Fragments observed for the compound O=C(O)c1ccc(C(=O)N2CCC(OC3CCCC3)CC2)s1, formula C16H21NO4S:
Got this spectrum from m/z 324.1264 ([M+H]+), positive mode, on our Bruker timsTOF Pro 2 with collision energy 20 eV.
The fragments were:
short (up to 5%): 184.0069 110.9905
medium (5 to 30%): 256.0642 154.9804 324.1276
tall (over 30%): 238.0538
